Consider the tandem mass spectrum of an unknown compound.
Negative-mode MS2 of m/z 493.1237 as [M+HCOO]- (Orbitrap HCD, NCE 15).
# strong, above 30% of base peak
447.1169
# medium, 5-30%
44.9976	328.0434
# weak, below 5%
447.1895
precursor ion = C26H22FN2O5S-
fragments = 447.1169 C25H20FN2O3S-
formula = C25H21FN2O3S
groups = amide; benzene ring; indole; aryl fluoride
smiles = O=C(CS(=O)(=O)c1cn(Cc2ccc(F)cc2)c2ccccc12)N1CCc2ccccc21
